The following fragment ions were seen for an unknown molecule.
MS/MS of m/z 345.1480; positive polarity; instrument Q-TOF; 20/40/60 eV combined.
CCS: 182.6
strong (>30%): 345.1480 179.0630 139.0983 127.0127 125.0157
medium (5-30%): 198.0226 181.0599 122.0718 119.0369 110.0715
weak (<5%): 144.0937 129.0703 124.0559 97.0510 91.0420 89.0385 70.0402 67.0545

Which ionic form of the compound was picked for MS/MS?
[M+H]+
Write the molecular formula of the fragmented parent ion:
C18H22ClN4O+
Assign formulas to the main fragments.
179.0630 C11H12Cl+, 139.0983 C6H11N4+, 125.0157 C7H6Cl+
Fingerprint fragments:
125.0157 = chlorobenzyl
Formula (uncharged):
C18H21ClN4O
Q: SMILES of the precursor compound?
O=C(NCc1nncn1C1CC1)C1(c2ccc(Cl)cc2)CCCC1
